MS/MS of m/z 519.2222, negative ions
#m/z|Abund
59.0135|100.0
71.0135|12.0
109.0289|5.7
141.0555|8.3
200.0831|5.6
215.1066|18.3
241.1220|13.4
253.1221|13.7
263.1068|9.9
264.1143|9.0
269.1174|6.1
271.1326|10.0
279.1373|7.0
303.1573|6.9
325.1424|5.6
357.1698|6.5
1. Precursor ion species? [M-H]-
2. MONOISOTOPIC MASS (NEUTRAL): 520.2308
3. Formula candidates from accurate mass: C25H38F2O7S (-2.2 ppm), C23H37F5O5S (+2.5 ppm), C27H36O10 (-2.6 ppm); 165 CHNOPSFCl formulas within 5 ppm
4. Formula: C27H36O10
5. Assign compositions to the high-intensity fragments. 253.1221 C17H17O2-; 215.1066 C14H15O2-; 59.0135 C2H3O2-
6. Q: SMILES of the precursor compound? c1(C(C)C)cc(O)c2c(c1)C(O)C(OC(C)=O)C1C(C)(C(=O)OC)C(OC(C)=O)CC(OC(C)=O)C21C
7. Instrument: Orbitrap ID-X
8. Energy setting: 60% (normalized)
